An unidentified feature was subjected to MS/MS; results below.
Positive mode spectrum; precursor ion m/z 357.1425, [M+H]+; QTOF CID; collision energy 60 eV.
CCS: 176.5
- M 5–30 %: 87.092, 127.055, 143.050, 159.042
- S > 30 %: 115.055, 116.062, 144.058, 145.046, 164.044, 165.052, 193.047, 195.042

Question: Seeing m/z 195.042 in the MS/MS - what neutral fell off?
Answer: C6H14N2O3
Question: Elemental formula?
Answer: C17H19F3N2O3
Question: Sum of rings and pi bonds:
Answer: 8
Question: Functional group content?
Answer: amide; alcohol; benzene ring; piperazine; trifluoromethyl
Question: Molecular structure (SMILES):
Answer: O=C(CO)N1CCN(C(=O)C2CC2c2ccccc2C(F)(F)F)CC1
